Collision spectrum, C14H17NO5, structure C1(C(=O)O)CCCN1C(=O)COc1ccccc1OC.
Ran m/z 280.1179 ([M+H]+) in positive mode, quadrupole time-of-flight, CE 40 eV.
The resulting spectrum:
- > 30 %: 122.037
- 5–30 %: 70.066 / 77.039 / 100.076 / 109.066 / 112.077 / 121.029 / 137.060
- ≤ 5 %: 79.055 / 107.050 / 124.052 / 128.071
